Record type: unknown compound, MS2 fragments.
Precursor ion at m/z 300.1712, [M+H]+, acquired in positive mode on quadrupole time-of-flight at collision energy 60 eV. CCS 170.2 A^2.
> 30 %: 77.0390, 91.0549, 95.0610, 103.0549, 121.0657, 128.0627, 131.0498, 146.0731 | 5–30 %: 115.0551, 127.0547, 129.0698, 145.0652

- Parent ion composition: C17H22N3O2+
- Propose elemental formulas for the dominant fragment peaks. 121.0657 C8H9O+, 95.0610 C5H7N2+, 91.0549 C7H7+
- Any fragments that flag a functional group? 91.0549 = benzyl/tropylium, 77.0390 = phenyl
- Anyone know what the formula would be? C17H21N3O2
- Count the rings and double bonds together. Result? 9
- Annotated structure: COc1ccc(C2CCCN2C(=O)Cn2cc(C)cn2)cc1
